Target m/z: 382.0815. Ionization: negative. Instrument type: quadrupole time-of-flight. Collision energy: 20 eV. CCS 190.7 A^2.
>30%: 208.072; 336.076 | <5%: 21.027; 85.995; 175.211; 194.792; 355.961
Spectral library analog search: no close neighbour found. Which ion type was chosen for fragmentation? [M+HCOO]-. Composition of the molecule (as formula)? C15H16ClN3O4. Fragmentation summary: 336.076 C15H15ClN3O4-; 208.072 C9H10N3O3-. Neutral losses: CH2O2 (formic acid from the adduct) to 336.076. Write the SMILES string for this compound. CC(=O)N1CC(O)CC1c1nc(COc2ccc(Cl)cc2)no1. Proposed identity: 1-[(2R,4S)-2-{3-[(4-chlorophenoxy)methyl]-1,2,4-oxadiazol-5-yl}-4-hydroxypyrrolidin-1-yl]ethan-1-one.
